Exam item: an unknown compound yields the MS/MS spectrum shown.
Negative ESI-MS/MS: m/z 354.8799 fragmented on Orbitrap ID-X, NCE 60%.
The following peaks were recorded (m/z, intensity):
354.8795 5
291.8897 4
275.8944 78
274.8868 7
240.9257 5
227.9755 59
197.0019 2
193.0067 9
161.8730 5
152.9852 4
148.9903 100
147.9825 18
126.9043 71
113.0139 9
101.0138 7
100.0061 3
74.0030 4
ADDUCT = [M-H]-
NEUTRAL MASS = 355.8883
PRECURSOR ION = C8H5ClIN2O2S-
FRAGMENTS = 275.8944 C7H2ClIN2-, 227.9755 C8H5ClN2O2S-, 148.9903 C7H2ClN2-, 147.9825 C7HClN2-, 126.9043 I-
NEUTRAL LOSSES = I (an iodine radical) to 227.9755
DIAGNOSTIC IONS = 126.9043 = iodide
FORMULA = C8H6ClIN2O2S
RDBE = 6
GROUPS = sulfone; benzene ring; imidazole; aryl chloride
SMILES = CS(=O)(=O)c1nc2cc(I)c(Cl)cc2[nH]1
